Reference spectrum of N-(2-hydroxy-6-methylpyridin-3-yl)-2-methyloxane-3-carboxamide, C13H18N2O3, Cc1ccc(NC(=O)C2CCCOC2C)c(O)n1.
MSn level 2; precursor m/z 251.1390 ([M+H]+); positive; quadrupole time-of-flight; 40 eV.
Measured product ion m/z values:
Dominant, >30% | 107.0610 [C6H7N2+], 125.0716 [C6H9N2O+]
Intermediate, 5-30% | 80.0504 [C5H6N+], 99.0811 [C6H11O+]
Minor, <5% | 81.0709 [C6H9+], 92.0377 [C5H4N2+], 124.0630 [C6H8N2O+], 135.0548 [C7H7N2O+], 161.0723 [C9H9N2O+], 189.1027 [C11H13N2O+]
